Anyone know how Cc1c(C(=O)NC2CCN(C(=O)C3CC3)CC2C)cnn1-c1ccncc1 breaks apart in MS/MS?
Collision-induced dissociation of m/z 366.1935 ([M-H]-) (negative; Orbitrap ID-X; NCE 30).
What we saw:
**S [30-100%]** 158.0725 [C9H8N3-], 93.0457 [C5H5N2-], 64.0190 [C4H2N-]
**M [5-30%]** 366.1949 [C20H24N5O2-]
